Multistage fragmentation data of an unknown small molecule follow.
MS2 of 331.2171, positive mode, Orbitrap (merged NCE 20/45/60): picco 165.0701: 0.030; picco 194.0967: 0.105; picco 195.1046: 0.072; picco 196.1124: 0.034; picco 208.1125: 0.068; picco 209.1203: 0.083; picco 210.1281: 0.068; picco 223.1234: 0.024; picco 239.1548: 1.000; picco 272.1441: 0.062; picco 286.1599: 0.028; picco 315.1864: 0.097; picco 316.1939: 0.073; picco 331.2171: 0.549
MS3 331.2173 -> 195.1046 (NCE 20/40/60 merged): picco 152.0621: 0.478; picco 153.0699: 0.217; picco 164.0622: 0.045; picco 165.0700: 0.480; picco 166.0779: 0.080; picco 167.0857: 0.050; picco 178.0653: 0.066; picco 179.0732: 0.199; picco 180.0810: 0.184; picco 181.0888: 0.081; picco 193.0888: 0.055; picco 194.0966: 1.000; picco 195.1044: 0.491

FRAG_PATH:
C23H27N2+ -(C9H14N)-> C14H13N+
Give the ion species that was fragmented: [M+H]+. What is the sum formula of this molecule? C23H26N2. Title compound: Leucomalachite green. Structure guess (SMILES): CN(C)c1ccc(C(c2ccccc2)c2ccc(N(C)C)cc2)cc1.
